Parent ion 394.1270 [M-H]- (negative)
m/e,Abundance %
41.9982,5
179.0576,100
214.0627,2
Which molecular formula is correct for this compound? C18H17N7O4
Loss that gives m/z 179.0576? C11H9N3O2
Predicted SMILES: Cn1ccnc1C1(CNC(=O)c2ccc(-n3cc[nH]c3=O)cc2)NC(=O)NC1=O
Instrument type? Orbitrap ID-X
Collision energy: NCE 30
